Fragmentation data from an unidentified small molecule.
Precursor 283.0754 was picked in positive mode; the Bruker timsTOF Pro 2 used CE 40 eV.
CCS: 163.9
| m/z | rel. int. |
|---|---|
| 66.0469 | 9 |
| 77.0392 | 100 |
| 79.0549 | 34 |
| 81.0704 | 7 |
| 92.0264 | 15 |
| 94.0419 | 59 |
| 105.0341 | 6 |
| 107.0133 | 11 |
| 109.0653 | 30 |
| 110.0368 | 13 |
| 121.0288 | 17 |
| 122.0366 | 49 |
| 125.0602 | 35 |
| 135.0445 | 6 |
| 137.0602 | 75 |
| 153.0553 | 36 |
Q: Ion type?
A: [M+H]+
Q: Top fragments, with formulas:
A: 137.0602 C8H9O2+, 125.0602 C7H9O2+, 122.0366 C7H6O2+, 121.0288 C7H5O2+, 109.0653 C7H9O+, 94.0419 C6H6O+, 79.0549 C6H7+, 77.0392 C6H5+
Q: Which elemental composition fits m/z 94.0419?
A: C6H6O+
Q: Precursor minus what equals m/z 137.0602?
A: C4H6N2O2S
Q: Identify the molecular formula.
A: C12H14N2O4S
Q: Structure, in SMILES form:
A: COc1ccc(S(=O)(=O)n2cnc(C)c2)cc1OC
